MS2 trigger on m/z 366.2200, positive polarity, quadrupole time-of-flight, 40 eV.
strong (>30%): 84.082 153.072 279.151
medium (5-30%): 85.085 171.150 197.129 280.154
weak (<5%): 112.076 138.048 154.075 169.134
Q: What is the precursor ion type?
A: [M+H]+
Q: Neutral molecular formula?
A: C19H28FN3O3
Q: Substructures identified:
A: methoxy, tertiary amine, urea, benzene ring, morpholine, pyrrolidine, aryl fluoride
Q: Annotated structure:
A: COc1ccc(CCNC(=O)N2CCCC2CN2CCOCC2)cc1F
Q: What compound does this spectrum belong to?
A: (2S)-N-[2-(3-fluoro-4-methoxyphenyl)ethyl]-2-[(morpholin-4-yl)methyl]pyrrolidine-1-carboxamide
